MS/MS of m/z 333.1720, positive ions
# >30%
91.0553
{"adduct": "[M+H]+", "candidate_formulas": "C17H29FOS2 (+1.0 ppm), C20H20N4O (+3.0 ppm), C14H22F2N4O3 (-3.8 ppm), C17H30ClO2P (-7.4 ppm), C12H27F2N2O4P (-8.8 ppm); 40 CHNOPSFCl formulas within 10 ppm", "formula": "C20H20N4O", "precursor_ion": "C20H21N4O+", "fragments": "91.0553 C7H7+", "diagnostic_ions": "91.0553 = benzyl/tropylium", "smiles": "C(C)CCc1nc2c3ccccc3n(Cc3ccccc3)c(=O)n2n1", "instrument": "Bruker timsTOF Pro 2", "collision_energy": "60 eV", "ccs": "184.3"}
